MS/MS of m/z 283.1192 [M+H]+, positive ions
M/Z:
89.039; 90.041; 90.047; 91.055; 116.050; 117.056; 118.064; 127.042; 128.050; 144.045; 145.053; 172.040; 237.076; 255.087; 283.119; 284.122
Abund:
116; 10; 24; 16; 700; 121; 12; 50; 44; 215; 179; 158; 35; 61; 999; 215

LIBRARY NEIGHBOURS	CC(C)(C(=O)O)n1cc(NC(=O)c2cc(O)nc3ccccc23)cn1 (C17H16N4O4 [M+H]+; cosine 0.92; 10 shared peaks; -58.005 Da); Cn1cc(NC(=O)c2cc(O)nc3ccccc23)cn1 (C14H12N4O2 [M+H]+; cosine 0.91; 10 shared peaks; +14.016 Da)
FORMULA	C15H14N4O2
FRAGMENTS	172.040 C10H6NO2+; 144.045 C9H6NO+; 116.050 C8H6N+
SMILES	CCn1cc(NC(=O)c2cc(O)nc3ccccc23)cn1
INSTRUMENT	Bruker timsTOF Pro 2
COLLISION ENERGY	stepped 20/40/60 eV
CCS	173.5
